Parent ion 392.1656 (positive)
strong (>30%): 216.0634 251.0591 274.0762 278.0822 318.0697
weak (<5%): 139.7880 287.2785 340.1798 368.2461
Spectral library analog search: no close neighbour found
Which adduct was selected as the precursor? [M+Na]+
So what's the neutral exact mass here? 369.1776
Candidate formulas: C19H25F2NO4 (+3.3 ppm), C17H22F3N5O (-3.4 ppm), C15H28FNO8 (-9.5 ppm); 58 CHNOPSFCl formulas within 10 ppm
MolecularFormula: C17H22F3N5O
Determine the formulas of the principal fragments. 318.0697 C13H10F3N4NaO+; 278.0822 C10H11F2N5NaO+
Ring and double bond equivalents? 8
Functional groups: urea, pyridine, trifluoromethyl
Putative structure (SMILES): C(=O)(NCc1nnc2ccc(C(F)(F)F)cn12)NCC1(CCC)CCC1
Instrument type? Bruker timsTOF Pro 2
Which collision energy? 60 eV
Collision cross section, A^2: 198.0
